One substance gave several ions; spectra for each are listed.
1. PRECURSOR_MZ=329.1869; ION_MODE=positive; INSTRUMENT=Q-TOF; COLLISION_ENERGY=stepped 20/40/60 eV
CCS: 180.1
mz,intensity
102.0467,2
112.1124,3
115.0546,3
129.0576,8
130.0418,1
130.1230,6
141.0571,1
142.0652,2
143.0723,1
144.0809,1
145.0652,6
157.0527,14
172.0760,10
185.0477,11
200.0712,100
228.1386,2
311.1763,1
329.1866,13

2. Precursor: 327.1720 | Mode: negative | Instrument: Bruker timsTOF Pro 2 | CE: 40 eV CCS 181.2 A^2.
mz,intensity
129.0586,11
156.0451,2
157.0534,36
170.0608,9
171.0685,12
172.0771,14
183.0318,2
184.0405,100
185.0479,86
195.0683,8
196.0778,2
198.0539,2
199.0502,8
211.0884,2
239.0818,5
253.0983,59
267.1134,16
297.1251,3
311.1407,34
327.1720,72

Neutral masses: 328.1796 from 329.1869 as [M+H]+, 328.1793 from 327.1720 as [M-H]-.
formula	C19H24N2O3
fragments	from the [M-H]- precursor, 311.1407 C18H19N2O3-; 253.0983 C15H13N2O2-; 185.0479 C11H7NO2-; 184.0405 C11H6NO2-; 157.0534 C10H7NO-
smiles	COc1cccc(-c2c[nH]cc2C(=O)N2CC(C)OC(C)(C)C2)c1
name	4-[4-(3-methoxyphenyl)-1H-pyrrole-3-carbonyl]-2,2,6-trimethylmorpholine
